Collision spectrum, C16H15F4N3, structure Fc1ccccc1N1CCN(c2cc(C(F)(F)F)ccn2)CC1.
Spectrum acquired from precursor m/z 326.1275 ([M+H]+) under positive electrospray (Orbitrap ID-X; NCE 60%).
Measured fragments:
mz = [91.0539, 117.0570, 118.0648, 136.0554, 138.0711, 162.0523, 163.0476, 164.0316, 187.0476, 189.0632, 200.0556, 215.0790]
ab = [10, 3, 5, 4, 28, 12, 4, 20, 5, 100, 3, 18]
